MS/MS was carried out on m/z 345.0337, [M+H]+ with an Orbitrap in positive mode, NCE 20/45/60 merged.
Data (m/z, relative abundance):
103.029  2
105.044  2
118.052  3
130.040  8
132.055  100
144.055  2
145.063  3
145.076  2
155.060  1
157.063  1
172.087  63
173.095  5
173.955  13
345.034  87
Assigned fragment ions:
173.955 C5H5BrNO+; 172.087 C10H10N3+; 132.055 C7H6N3+
Composition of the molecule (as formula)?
C15H13BrN4O
How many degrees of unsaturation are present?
11
Groups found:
aniline nitrogen; nitrile; pyridine; pyrrolidine; aryl bromide
Structure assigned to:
4-{3-[(3-bromopyridin-4-yl)oxy]pyrrolidin-1-yl}pyridine-2-carbonitrile
Canonical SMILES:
N#Cc1cc(N2CCC(Oc3ccncc3Br)C2)ccn1
